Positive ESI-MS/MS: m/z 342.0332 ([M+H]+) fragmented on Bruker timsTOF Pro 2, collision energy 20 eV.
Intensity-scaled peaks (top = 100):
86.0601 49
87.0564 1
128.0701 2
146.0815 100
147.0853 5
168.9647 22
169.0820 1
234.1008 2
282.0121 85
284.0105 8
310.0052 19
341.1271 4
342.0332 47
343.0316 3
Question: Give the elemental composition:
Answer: C14H16BrNO4
Question: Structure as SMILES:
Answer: c1(Br)cccc(CC(=O)N2CC(O)CC2C(=O)OC)c1
Question: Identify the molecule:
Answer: methyl (2S,4R)-1-[2-(3-bromophenyl)acetyl]-4-hydroxypyrrolidine-2-carboxylate
